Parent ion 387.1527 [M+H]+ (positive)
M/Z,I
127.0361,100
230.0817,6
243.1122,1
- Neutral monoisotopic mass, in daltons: 386.1442
- What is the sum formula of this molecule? C21H20F2N2O3
- Give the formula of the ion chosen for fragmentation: C21H21F2N2O3+
- Interpreted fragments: 230.0817 C13H12NO3+; 127.0361 C7H5F2+
- Candidate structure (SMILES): CCCCN1C(=O)c2ccc(C(=O)N(C)Cc3ccc(F)cc3F)cc2C1=O
- Instrument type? Bruker timsTOF Pro 2
- Collision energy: 40 eV
- CCS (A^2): 198.1
